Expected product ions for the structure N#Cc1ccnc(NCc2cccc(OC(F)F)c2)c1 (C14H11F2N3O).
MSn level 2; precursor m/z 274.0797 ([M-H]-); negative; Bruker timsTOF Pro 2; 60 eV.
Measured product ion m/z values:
strong (>30%): 116.0245 [C6H2N3-] 118.0412 [C6H4N3-] 189.0476 103.0295 [C6H3N2-] 116.0283 75.0245 [C6H3-] 91.0323 118.0298 [C7H4NO-] 89.0135 [C5HN2-] 93.0341 [C6H5O-] 103.0331 118.0445 189.0437 [C13H5N2-] 120.0438 [C7H6NO-] 91.0304 [C5H3N2-] 95.0310
